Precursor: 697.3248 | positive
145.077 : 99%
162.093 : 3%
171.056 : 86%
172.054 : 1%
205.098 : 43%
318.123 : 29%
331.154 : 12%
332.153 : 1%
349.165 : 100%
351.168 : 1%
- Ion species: [2M+H]+
- Neutral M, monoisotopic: 348.1586
- What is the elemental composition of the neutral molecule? C20H20N4O2
- Compute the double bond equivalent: 13
- Structure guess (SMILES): CNC(=O)c1cccc(CCNC(=O)c2c[nH]nc2-c2ccccc2)c1
- Which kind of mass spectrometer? Bruker timsTOF Pro 2
- Collision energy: 40 eV
- Collision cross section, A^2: 253.3
